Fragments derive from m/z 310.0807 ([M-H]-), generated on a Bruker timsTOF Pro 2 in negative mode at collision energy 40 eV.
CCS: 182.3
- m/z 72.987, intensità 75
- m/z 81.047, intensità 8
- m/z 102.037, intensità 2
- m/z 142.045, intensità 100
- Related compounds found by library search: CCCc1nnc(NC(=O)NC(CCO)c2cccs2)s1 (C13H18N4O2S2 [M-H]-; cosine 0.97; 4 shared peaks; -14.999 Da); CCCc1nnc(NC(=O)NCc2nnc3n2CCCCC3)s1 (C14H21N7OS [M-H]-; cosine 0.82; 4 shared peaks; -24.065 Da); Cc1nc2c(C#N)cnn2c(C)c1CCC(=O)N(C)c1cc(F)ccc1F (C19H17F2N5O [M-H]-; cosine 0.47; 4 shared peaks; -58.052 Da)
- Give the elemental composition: C12H17N5OS2
- Can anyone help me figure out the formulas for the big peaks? 142.045 C5H8N3S-
- Notes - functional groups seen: urea, thiazole
- Structure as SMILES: CCCc1nnc(NC(=O)NCc2nc(C)c(C)s2)s1
- Proposed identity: 1-[(4,5-dimethyl-1,3-thiazol-2-yl)methyl]-3-(5-propyl-1,3,4-thiadiazol-2-yl)urea
